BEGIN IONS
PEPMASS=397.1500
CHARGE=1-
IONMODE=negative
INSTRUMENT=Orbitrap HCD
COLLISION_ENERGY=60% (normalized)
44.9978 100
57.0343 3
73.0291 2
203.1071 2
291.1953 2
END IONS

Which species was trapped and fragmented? [M+HCOO]-
Composition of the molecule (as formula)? C18H24O7
Elemental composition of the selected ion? C19H25O9-
2D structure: C=C1C(=O)OC2C1C(OC(=O)C(C)CO)CC1(C)C(O)CCC(=O)C21
